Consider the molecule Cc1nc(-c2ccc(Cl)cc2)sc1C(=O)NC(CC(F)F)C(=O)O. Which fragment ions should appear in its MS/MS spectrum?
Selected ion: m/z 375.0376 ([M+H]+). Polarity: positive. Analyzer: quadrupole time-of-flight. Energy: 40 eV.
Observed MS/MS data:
BIG PEAKS (> 30 %): 235.994 [C11H7ClNOS+] 309.026 [C14H11ClFN2OS+]. MID-SIZE PEAKS (5–30 %): 138.011 154.972 207.999 [C10H7ClNS+] 210.014 [C10H9ClNS+] 329.033 [C14H12ClF2N2OS+] 331.049 [C14H14ClF2N2OS+] 375.039 [C15H14ClF2N2O3S+]. SMALL PEAKS (≤ 5 %): 253.020 261.025 [C13H10ClN2S+].
